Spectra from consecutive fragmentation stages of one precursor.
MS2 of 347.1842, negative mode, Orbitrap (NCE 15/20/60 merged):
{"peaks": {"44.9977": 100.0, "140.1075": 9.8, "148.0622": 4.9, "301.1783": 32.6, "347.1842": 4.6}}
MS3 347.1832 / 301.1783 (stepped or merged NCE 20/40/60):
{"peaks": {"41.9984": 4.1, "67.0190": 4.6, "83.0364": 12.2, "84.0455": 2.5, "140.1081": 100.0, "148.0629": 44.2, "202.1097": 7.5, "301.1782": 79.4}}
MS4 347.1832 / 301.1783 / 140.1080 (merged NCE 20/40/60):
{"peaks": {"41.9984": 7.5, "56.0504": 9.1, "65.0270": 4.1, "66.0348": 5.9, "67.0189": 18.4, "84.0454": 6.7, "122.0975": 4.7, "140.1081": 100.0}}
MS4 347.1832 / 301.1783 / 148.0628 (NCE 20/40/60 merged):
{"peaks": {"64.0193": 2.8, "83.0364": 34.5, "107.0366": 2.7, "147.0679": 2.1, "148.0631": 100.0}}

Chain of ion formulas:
C16H23N6O3-, minus CH2O2 gives C15H21N6O-, minus C7H7N5 gives C8H14NO-
C16H23N6O3-, minus CH2O2 gives C15H21N6O-, minus C9H15NO gives C6H6N5-
Question: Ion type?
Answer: [M+HCOO]-
Question: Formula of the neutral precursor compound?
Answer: C15H22N6O
Question: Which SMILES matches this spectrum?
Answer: Cc1cc(N2CCC(C(=O)NC(C)(C)C)C2)n2ncnc2n1
